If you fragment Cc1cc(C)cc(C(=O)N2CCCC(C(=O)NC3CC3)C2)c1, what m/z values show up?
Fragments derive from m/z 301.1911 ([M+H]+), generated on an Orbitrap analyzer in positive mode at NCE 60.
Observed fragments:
n | m/z | I [%] | label
1 | 133.064 | 100 | C9H9O+
2 | 105.070 | 37 | C8H9+
3 | 123.080 | 23 | C8H11O+
4 | 133.076 | 14 | C8H9N2+
5 | 79.054 | 7 | C6H7+
6 | 103.054 | 3 | C8H7+
